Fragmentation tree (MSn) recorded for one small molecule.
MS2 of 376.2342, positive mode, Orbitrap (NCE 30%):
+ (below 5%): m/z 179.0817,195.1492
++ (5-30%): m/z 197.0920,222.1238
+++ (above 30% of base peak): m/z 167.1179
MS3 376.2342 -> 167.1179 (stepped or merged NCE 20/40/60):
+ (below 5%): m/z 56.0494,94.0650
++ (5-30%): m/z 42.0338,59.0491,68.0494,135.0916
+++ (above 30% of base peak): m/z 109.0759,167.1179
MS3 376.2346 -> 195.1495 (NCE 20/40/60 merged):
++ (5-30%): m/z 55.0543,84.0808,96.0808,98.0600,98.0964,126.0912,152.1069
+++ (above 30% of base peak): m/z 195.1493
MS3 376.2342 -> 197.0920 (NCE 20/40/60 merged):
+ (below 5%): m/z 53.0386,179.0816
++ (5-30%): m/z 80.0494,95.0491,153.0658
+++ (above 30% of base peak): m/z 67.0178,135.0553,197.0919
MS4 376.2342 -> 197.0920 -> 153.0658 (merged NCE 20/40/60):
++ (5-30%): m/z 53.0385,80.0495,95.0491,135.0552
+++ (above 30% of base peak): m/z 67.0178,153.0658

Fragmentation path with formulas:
C19H30N5O3+ -(C10H15N3O2)-> C9H15N2O+
adduct	[M+H]+
formula	C19H29N5O3
smiles	COCCn1nc(C)c(CN(C)C(=O)c2n[nH]c3c2CC(C)OC3C)c1C
